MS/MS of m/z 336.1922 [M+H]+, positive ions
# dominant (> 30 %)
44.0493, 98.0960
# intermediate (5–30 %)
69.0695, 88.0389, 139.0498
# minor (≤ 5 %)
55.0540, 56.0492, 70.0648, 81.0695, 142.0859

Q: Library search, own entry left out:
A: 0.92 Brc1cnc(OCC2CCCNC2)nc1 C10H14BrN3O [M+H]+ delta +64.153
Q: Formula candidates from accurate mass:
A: C17H25N3O4 (+1.2 ppm), C14H26FN3O5 (-2.2 ppm), C20H24F3N (-3.5 ppm), C12H26ClN7O2 (+3.8 ppm), C11H26N7O3P (+4.3 ppm); 13 CHNOPSFCl formulas within 5 ppm
Q: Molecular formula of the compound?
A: C17H25N3O4
Q: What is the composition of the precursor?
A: C17H26N3O4+
Q: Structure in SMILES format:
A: C1CCN(C(=O)OC(C)(C)C)CC1COc1cc(C(N)=O)ccn1
Q: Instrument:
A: Orbitrap ID-X
Q: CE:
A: NCE 60
